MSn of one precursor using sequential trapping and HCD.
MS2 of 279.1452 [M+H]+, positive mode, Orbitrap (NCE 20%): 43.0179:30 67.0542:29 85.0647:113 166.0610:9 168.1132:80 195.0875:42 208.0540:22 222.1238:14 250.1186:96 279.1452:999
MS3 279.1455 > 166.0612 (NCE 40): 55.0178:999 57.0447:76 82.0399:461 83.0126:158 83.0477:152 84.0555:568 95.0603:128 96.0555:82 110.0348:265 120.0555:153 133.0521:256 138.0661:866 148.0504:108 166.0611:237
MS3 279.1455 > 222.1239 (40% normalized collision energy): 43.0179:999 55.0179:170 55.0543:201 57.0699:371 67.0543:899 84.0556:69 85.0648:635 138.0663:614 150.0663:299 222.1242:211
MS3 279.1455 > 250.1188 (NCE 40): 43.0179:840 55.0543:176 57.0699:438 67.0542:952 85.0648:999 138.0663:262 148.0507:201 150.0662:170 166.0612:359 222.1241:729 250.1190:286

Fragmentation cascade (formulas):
C13H19N4O3+ -(C6H11NO)-> C7H8N3O2+
C13H19N4O3+ -(C2H3NO)-> C11H16N3O2+
C13H19N4O3+ -(CH3N)-> C12H16N3O3+
{"formula": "C13H18N4O3", "smiles": "O=C1CC(C(=O)Nc2cnn(CC3CCCO3)c2)CN1"}
